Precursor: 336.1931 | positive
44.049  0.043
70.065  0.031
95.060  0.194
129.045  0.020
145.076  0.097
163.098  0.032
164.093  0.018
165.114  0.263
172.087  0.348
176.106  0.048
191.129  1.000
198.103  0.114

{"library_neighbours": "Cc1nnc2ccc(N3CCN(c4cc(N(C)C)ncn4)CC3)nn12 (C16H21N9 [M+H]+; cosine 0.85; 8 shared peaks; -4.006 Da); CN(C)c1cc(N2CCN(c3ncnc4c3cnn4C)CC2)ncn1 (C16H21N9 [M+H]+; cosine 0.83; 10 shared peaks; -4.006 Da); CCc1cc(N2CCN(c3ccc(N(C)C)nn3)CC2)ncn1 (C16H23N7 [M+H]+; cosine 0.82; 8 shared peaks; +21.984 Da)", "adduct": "[M+H]+", "candidate_formulas": "C18H21N7 (-0.1 ppm), C14H26FN3O5 (+0.5 ppm), C20H24F3N (-0.8 ppm), C15H22FN7O (-3.5 ppm); 13 CHNOPSFCl formulas within 5 ppm", "formula": "C18H21N7", "groups": "benzene ring; piperazine; pyrimidine", "smiles": "CN(C)c1cc(N2CCN(c3ncnc4ccccc34)CC2)ncn1", "instrument": "Orbitrap ID-X", "collision_energy": "NCE 60"}
